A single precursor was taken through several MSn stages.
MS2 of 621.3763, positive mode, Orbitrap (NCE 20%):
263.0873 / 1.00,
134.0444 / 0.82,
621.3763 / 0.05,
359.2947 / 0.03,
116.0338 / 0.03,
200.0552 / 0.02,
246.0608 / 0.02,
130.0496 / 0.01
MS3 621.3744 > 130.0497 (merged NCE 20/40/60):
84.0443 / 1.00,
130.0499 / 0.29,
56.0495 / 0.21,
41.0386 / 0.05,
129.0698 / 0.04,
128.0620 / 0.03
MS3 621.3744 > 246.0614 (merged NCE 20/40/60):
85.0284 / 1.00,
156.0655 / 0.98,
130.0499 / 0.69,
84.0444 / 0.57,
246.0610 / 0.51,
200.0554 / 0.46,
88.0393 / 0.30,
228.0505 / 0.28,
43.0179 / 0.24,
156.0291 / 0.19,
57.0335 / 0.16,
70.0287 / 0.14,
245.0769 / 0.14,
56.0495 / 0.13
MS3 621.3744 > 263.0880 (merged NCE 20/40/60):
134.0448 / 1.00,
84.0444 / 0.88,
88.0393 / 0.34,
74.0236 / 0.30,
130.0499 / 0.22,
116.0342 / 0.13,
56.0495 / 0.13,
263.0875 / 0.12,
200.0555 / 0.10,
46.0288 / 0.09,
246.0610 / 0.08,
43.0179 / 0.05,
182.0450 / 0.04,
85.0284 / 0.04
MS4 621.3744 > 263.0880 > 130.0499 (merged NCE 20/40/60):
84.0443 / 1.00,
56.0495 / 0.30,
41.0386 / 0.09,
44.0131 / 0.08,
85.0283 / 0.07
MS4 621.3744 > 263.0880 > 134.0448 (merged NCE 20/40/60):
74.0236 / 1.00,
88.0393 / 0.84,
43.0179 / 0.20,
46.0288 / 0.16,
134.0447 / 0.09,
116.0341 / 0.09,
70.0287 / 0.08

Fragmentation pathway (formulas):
C33H53N2O9+ -(C28H45NO6)-> C5H8NO3+
C33H53N2O9+ -(C24H41NO2)-> C9H12NO7+
C33H53N2O9+ -(C24H38O2)-> C9H15N2O7+ -(C4H7NO4)-> C5H8NO3+
C33H53N2O9+ -(C24H38O2)-> C9H15N2O7+ -(C5H7NO3)-> C4H8NO4+
How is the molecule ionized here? [M+H]+
What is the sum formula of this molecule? C33H52N2O9
Canonical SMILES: CC(CCC(=O)O)C1CCC2C3CCC4CC(OC(=O)C(CC(=O)O)NC(=O)CCC(N)C(=O)O)CCC4(C)C3CCC12C
Compound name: GSTO-IN-2
